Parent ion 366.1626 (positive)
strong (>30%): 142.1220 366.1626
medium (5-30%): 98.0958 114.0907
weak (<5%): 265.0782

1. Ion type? [M+H]+
2. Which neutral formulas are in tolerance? C15H26Cl2FN5 (+1.1 ppm), C11H21F2N9OS (-1.3 ppm), C12H23N5O8 (+1.8 ppm), C22H24NO2P (+2.3 ppm), C21H23N3OS (-2.4 ppm); 34 CHNOPSFCl formulas within 5 ppm
3. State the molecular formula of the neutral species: C21H23N3OS
4. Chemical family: Organoheterocyclic compounds > Benzothiazines > Phenothiazines
5. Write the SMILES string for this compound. N#Cc1ccc2c(c1)N(CCCN1CCC(O)CC1)c1ccccc1S2
6. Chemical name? periciazine
7. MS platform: Orbitrap ID-X
8. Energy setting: 20% (normalized)
